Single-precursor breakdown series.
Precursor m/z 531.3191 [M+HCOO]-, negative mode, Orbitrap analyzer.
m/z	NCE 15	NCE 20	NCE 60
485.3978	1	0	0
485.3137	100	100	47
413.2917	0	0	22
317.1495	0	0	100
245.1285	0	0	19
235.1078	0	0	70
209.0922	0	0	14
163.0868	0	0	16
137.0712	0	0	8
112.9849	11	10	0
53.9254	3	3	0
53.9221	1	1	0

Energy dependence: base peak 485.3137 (C27H41N4O4-) at low CE -> 317.1495 (C17H21N2O4-) at high CE.
formula	C27H42N4O4
smiles	CCOC(=O)c1c(C)[nH]c(C(=O)N2CCC(CC(=O)N3CCN(C4CCCCC4)CC3)CC2)c1C
